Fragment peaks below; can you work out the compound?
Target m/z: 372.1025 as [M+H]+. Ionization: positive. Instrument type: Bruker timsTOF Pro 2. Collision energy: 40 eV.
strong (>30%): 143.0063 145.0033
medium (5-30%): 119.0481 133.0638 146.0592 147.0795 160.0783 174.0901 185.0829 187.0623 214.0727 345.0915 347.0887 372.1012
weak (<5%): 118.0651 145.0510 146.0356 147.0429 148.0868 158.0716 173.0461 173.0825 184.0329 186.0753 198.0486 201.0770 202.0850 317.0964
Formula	C18H15ClFN5O
Smiles	O=C(c1ccnc(-n2cncn2)c1)N(Cc1c(F)cccc1Cl)C1CC1
